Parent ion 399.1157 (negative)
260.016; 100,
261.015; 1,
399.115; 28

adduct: [M-H]-
candidate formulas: C18H25ClN2O4S (+1.6 ppm), C17H14F2N8O2 (+5.5 ppm), C16H24F4N2OS2 (-9.1 ppm); 177 CHNOPSFCl formulas within 10 ppm
formula: C18H25ClN2O4S
precursor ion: C18H24ClN2O4S-
fragments: 260.016 C10H11ClNO3S-
smiles: c1(C(=O)NC2CCCCC2C)cc(S(=O)(=O)N2CCOCC2)ccc1Cl
instrument: Bruker timsTOF Pro 2
collision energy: 20 eV
ccs: 194.8
